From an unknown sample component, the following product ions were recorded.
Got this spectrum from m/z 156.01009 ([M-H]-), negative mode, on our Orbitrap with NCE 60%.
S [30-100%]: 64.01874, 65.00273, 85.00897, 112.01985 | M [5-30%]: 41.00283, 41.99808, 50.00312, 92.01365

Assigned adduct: [M-H]-. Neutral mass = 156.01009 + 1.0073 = 157.0174 Da.
5 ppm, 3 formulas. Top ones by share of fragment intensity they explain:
C3H9Cl2N3 +0.1 ppm, 0%
C4H6F3NS +0.4 ppm, 0%
C6H4FNO3 -1.0 ppm, 100%
Anyone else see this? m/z 64.01874 fits C4H2N- from C6H4FNO3 but nothing from C3H9Cl2N3.
Looks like C6H4FNO3 is the answer: fragments fit, -1.0 ppm, RDBE 5.
Fragments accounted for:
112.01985 C5H3FNO-, loss of carbon dioxide (CO2)
92.01365 C5H2NO-, loss of CHFO2
64.01874 C4H2N-, loss of C2HFO3
41.99808 CNO-, loss of C5H3FO2; cyanate
Fragment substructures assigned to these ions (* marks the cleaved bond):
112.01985 *c1cc(F)c[nH]c1=O
92.01365 *c1c[nH]c(=O)c(*)c1
Structure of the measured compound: 5-FLUORO-2-HYDROXYNICOTINIC ACID, C6H4FNO3, O=C(O)c1cc(F)c[nH]c1=O.
